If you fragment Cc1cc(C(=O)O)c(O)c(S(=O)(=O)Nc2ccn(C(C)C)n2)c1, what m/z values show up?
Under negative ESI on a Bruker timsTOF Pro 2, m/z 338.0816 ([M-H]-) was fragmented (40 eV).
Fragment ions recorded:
strong (>30%): 122.038 171.013 107.051 150.032
medium (5-30%): 106.043 294.093 252.045 187.042
weak (<5%): 187.076 166.028
Collision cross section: 174.0
